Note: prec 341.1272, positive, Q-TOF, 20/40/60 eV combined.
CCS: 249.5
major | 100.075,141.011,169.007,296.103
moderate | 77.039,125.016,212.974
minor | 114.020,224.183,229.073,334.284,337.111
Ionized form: [M+H]+. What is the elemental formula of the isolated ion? C16H22ClN2O4+. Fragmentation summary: 296.103 C15H19ClNO3+; 141.011 C7H6ClO+; 100.075 C5H10NO+. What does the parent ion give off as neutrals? CH3NO (formamide (or NH3 + CO)) to 296.103. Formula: C16H21ClN2O4. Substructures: amide; methoxy; benzene ring; pyrrolidine; aryl chloride. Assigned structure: c1(OCC)c(Cl)cccc1CC(=O)N1CC(OC)CC1C(N)=O.
